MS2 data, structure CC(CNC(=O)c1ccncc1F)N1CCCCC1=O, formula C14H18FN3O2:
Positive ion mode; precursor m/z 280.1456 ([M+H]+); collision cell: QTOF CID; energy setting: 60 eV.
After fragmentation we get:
- Mid (5–30 %): 76.0191, 82.0666, 96.0818, 100.0765
- High (> 30 %): 96.0254, 112.1128, 124.0202, 140.1078
